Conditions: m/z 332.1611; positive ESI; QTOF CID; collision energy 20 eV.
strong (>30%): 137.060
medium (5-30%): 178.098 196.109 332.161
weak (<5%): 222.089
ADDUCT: [M+H]+
FORMULA: C17H21N3O4
SMILES: Cc1oc(C)c(C(=O)N2CCCCC2c2[nH]ncc2C(=O)O)c1C
